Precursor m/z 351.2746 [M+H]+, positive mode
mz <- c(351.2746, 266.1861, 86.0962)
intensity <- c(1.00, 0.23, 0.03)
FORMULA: C19H34N4O2
FRAGMENTS: 266.1861 C14H24N3O2+
SMILES: CN1C2CCC1CN(C(=O)C(=O)NCC(C)(C)N1CCCCC1)CC2
INSTRUMENT: Orbitrap ID-X
COLLISION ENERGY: 20% (normalized)
